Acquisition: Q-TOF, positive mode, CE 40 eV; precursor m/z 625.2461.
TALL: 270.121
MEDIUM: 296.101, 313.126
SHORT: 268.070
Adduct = [2M+H]+
Formula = C14H15F3N4O
Precursor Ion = C28H31F6N8O2+
Fragments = 270.121 C13H15F3N3+
Smiles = N#Cc1ccc(N2CCCN(C(N)=O)CC2)cc1C(F)(F)F
